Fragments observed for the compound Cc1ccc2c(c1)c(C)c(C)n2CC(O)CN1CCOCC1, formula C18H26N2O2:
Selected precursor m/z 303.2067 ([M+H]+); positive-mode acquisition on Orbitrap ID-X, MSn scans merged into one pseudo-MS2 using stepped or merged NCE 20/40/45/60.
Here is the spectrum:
303.2066:999[C18H27N2O2+] 198.1278:70[C14H16N+] 183.1044:42[C13H13N+] 182.0966:41[C13H12N+] 174.1277:606[C12H16N+] 172.1121:480[C12H14N+] 159.1043:102[C11H13N+] 158.0964:35[C11H12N+] 157.0886:55[C11H11N+] 145.0886:37[C10H11N+] 144.1018:423[C7H14NO2+] 144.0808:95[C10H10N+] 132.0807:97 100.0756:703[C5H10NO+] 70.0650:65[C4H8N+] 56.0494:49[C3H6N+]
